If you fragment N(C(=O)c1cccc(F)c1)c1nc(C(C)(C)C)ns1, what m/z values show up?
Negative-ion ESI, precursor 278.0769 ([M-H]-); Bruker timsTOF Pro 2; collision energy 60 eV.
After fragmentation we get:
strong (>30%): 75.0251 95.0308 [C6H4F-] 120.0256 [C7H3FN-] 163.0316
weak (<5%): 100.0191 [C7H2N-]
CCS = 167.0
